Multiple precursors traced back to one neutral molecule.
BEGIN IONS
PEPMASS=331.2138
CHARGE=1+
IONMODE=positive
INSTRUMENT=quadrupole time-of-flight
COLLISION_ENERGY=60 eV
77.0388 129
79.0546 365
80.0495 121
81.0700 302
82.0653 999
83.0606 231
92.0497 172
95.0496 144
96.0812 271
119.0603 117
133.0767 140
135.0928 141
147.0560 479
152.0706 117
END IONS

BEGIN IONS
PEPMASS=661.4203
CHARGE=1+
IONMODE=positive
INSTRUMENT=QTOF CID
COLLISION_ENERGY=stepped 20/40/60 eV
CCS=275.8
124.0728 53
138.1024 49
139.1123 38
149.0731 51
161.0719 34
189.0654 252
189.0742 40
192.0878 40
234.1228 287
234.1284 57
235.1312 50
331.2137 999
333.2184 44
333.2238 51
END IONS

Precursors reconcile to 330.2065 from 331.2138 as [M+H]+, 330.2065 from 661.4203 as [2M+H]+.
1. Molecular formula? C18H26N4O2
2. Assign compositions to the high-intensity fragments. from the [2M+H]+ precursor, 331.2137 C18H27N4O2+, 234.1228 C12H16N3O2+, 189.0654 C10H9N2O2+, 161.0719 C9H9N2O+, 138.1024 C7H12N3+
3. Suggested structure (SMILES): CCN1C(=O)CCC(C(=O)N2CC=C(C)CC2)C1c1ccnn1C
